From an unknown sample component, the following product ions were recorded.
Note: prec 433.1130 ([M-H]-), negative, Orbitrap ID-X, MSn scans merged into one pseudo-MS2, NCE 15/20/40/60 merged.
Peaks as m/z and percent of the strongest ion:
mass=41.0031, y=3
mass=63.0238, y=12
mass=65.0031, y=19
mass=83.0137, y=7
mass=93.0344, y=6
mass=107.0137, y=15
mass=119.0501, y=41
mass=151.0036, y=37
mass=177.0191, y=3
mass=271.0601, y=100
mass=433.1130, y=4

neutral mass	434.1213
neutral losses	C6H10O5 (an anhydrohexose) to 271.0601
formula	C21H22O10
rdbe	11
class	Phenylpropanoids and polyketides > Flavonoids > Flavonoid glycosides
name	Prunin
smiles	O=C1CC(c2ccc(O)cc2)Oc2cc(OC3OC(CO)C(O)C(O)C3O)cc(O)c21
